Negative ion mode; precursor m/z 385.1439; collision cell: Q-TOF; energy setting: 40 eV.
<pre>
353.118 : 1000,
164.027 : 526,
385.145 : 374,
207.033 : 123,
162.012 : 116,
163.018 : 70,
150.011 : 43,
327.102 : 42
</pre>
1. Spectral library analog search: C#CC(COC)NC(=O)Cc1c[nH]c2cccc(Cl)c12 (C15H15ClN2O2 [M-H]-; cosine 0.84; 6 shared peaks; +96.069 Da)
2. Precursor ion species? [M-H]-
3. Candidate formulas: C20H23ClN4O2 (+0.6 ppm), C15H28FO8P (+1.5 ppm), C17H29ClF2O3S (+4.6 ppm), C12H28Cl2N8S (-5.9 ppm); 113 CHNOPSFCl formulas within 10 ppm
4. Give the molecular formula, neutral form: C20H23ClN4O2
5. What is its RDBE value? 11
6. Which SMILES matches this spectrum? C(Cn1cc2c(n1)C(NC(=O)Cc1c[nH]c3ccc(Cl)cc13)CCC2)OC
